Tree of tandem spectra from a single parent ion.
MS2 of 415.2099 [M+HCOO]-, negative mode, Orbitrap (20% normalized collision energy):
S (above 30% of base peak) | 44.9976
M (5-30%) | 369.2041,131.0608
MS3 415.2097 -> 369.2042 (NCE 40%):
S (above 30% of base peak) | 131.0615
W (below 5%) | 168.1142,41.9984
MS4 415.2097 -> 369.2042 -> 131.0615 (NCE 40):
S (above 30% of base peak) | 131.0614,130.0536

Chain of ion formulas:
C20H27N6O4- -(CH2O2)-> C19H25N6O2- -(C11H18N4O2)-> C8H7N2-
Formula	C19H26N6O2
Name	N-[2-(2-methyl-1H-1,3-benzodiazol-1-yl)ethyl]-4-(2-oxoimidazolidin-1-yl)piperidine-1-carboxamide
Smiles	Cc1nc2ccccc2n1CCNC(=O)N1CCC(N2CCNC2=O)CC1
